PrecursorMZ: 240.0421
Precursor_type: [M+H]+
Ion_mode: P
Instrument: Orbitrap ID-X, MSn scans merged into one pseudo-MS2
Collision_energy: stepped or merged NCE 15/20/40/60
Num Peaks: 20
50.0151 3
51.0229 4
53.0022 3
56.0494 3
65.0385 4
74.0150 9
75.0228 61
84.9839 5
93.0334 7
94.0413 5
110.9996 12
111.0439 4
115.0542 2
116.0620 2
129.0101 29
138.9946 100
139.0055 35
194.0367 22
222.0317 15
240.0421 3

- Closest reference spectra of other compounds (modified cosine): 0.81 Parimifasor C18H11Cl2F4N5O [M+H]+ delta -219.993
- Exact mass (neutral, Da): 239.0349
- Formulas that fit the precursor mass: C11H10ClNO3 (-0.4 ppm), C6H7F2N3O5 (-2.3 ppm), C6H11Cl2N5O (+3.2 ppm); 11 CHNOPSFCl formulas within 5 ppm
- Which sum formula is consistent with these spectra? C11H10ClNO3
- Exercise: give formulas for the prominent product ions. 222.0317 C11H9ClNO2+, 194.0367 C10H9ClNO+, 138.9946 C7H4ClO+, 110.9996 C6H4Cl+, 75.0228 C6H3+, 74.0150 C6H2+, 53.0022 C3HO+, 51.0229 C4H3+
- Structure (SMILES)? O=C(NC1(C(=O)O)CC1)c1ccccc1Cl
